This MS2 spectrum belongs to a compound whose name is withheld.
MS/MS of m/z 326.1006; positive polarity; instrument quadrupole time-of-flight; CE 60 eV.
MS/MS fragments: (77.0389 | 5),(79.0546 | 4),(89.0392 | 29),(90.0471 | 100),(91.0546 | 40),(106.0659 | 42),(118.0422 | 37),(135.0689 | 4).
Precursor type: [M+H]+. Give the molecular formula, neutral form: C16H14F3NO3. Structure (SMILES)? NC(=O)c1ccc(COc2ccccc2OCC(F)(F)F)cc1.
